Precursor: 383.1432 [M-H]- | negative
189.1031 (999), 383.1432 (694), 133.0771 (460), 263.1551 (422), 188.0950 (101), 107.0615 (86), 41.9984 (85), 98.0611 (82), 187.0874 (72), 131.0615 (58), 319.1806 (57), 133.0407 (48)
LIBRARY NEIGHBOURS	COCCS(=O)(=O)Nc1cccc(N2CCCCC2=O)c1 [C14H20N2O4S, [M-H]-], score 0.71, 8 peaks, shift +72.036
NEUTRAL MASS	384.1508
CANDIDATE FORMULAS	C21H24N2O3S (-0.7 ppm), C12H26FN6O3PS (-1.0 ppm), C16H27F3N2OS2 (-3.2 ppm), C12H24N4O10 (+3.2 ppm), C13H23ClF2N6O3 (+4.3 ppm); 54 CHNOPSFCl formulas within 5 ppm
FORMULA	C21H24N2O3S
SMILES	O=C1CCCCN1c1cccc(NS(=O)(=O)c2ccc3c(c2)CCCC3)c1
INSTRUMENT	Orbitrap ID-X, MSn scans merged into one pseudo-MS2
COLLISION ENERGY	NCE 20/40/60/75 merged
